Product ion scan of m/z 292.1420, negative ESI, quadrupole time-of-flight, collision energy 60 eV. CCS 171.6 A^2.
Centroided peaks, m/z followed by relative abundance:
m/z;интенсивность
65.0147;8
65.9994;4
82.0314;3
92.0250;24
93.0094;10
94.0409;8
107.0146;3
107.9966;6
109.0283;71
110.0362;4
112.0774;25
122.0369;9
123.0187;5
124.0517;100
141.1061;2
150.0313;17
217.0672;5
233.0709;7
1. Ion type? [M-H]-
2. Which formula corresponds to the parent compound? C13H19N5O3
3. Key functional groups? lactam, methoxy, urea, piperazine, pyrimidine
4. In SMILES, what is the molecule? COc1nccc(NC(=O)N2CCNC(=O)C2C(C)C)n1
